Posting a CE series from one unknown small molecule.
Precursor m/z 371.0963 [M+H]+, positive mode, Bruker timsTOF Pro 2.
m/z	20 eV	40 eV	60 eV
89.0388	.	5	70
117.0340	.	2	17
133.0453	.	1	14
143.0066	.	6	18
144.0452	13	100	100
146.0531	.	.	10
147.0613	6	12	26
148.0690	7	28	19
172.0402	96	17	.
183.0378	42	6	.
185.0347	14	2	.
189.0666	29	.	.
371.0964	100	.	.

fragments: 189.0666 C10H9N2O2+; 183.0378 C10H9ClF+; 172.0402 C10H6NO2+; 148.0690 C10H9F+; 147.0613 C10H8F+; 143.0066 C7H5ClF+; 133.0453 C9H6F+; 89.0388 C7H5+
formula: C20H16ClFN2O2
smiles: O=C(NC1CC(c2ccc(F)c(Cl)c2)C1)c1cc2ccccc2c(=O)[nH]1
